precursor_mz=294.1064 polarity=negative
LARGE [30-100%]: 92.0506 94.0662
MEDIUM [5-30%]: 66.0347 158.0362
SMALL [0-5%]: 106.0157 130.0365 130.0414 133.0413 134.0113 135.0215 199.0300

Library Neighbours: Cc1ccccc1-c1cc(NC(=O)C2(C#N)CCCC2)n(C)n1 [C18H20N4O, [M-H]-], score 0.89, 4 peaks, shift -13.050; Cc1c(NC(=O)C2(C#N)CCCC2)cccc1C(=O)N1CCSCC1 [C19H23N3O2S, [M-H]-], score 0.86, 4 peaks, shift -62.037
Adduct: [M-H]-
Neutral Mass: 295.1132
Candidate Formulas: C9H21N5O2S2 (0.0 ppm), C14H15F2N3O2 (+1.5 ppm), C7H12F3N9O (+6.7 ppm), C8H18ClN7O3 (-7.8 ppm); 28 CHNOPSFCl formulas within 10 ppm
Formula: C14H15F2N3O2
Fragments: 158.0362 C8H4N3O-, 130.0414 C7H4N3-, 94.0662 C6H8N-, 92.0506 C6H6N-, 66.0347 C4H4N-
Smiles: N#CC1(C(=O)Nc2cccc(OCC(F)F)n2)CCCC1
Instrument: Bruker timsTOF Pro 2
Collision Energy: 40 eV
Ccs: 167.6
